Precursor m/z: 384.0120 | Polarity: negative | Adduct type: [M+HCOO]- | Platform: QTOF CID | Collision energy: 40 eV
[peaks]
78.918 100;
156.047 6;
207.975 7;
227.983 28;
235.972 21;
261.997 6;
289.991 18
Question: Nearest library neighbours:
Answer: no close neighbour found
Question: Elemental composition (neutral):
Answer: C12H11BrFN5O
Question: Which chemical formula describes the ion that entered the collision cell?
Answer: C13H12BrFN5O3-
Question: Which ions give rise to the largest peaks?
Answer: 227.983 C9H8BrFN-; 207.975 C9H7BrN-; 78.918 Br-
Question: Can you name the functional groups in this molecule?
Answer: amide; benzene ring; aryl fluoride; aryl bromide
Question: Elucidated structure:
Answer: c1(Br)cc(F)c2c(c1)CCN(C(=O)Cn1cnnn1)C2
